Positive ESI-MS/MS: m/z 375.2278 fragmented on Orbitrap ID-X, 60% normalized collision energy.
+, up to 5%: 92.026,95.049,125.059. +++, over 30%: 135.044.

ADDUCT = [M+H]+
NEUTRAL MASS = 374.2206
FORMULA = C21H30N2O4
FRAGMENTS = 135.044 C8H7O2+, 125.059 C7H9O2+, 95.049 C6H7O+
DIAGNOSTIC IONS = 135.044 = methylenedioxybenzyl or methoxybenzoyl
GROUPS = amide; methoxy; benzene ring; pyrrolidine
SMILES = O=C(c1ccc(OC)cc1)N1CCCC1C(=O)NCC1CCOC1C(C)C
